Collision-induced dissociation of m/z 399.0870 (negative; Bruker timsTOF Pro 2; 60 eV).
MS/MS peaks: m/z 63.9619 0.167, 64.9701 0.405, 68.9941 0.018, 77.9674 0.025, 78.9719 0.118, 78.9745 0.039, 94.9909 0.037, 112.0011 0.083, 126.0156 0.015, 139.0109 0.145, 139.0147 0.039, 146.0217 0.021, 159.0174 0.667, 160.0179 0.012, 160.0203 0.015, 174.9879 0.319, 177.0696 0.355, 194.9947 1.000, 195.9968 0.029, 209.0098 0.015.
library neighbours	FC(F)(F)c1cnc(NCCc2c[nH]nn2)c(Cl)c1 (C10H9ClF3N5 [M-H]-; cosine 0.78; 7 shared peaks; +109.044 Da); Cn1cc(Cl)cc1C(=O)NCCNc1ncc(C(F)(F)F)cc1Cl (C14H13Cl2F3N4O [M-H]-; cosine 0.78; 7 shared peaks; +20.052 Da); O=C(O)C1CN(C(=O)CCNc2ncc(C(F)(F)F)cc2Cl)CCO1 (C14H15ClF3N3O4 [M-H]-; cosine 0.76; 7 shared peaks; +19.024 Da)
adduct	[M-H]-
formula	C14H20ClF3N4O2S
smiles	O=S(=O)(NCCNc1ncc(C(F)(F)F)cc1Cl)N1CCCCCC1
name	N-(2-{[3-chloro-5-(trifluoromethyl)pyridin-2-yl]amino}ethyl)azepane-1-sulfonamide
